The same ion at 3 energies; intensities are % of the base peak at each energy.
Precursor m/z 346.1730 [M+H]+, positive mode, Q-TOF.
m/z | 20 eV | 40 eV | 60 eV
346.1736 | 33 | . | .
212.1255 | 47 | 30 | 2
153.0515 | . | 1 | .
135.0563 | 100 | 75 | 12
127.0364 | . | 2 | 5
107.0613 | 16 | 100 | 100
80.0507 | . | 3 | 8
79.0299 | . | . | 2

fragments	212.1255 C12H16F2N+; 135.0563 C7H7N2O+
formula	C19H21F2N3O
smiles	O=C(CCc1ccncn1)N1CCC(Cc2ccc(F)c(F)c2)CC1
